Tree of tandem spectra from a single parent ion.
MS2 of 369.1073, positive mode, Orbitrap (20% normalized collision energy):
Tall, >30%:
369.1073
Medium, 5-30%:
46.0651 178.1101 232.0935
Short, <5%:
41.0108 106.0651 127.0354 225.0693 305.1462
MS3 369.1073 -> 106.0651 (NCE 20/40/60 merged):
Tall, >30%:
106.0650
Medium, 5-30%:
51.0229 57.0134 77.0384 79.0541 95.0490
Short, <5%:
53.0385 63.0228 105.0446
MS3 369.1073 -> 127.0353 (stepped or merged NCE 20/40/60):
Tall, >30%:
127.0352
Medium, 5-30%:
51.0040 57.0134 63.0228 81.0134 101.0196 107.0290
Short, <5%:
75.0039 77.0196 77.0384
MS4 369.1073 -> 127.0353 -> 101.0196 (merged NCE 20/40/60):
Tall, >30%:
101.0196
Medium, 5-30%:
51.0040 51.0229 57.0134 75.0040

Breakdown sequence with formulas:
C17H19F2N2O3S+ -(C10H11F2NO3S)-> C7H8N+
C17H19F2N2O3S+ -(C10H14N2O3S)-> C7H5F2+ -(C2H2)-> C5H3F2+
adduct: [M+H]+
formula: C17H18F2N2O3S
smiles: CN(C)C(=O)Cc1ccc(NS(=O)(=O)Cc2cc(F)cc(F)c2)cc1
